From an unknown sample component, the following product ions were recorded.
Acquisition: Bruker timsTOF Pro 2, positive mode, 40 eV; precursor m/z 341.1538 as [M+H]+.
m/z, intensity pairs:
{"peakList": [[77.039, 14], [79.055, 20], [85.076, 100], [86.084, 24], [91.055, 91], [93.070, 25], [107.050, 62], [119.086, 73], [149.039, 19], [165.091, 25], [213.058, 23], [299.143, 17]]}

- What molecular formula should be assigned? C16H24N2O4S
- Structure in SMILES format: C(C)(C)c1ccc(OC)c(S(=O)(=O)N2CCN(C(C)=O)CC2)c1
- Identify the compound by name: 1-{4-[2-methoxy-5-(propan-2-yl)benzenesulfonyl]piperazin-1-yl}ethan-1-one
